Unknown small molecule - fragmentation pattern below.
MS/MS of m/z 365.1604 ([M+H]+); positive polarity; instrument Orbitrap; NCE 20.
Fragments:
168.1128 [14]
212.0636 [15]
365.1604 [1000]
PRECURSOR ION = C20H21N4O3+
FORMULA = C20H20N4O3
SMILES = Cc1nccn1-c1ccnc(C(=O)NCCc2ccc3c(c2)OCCO3)c1
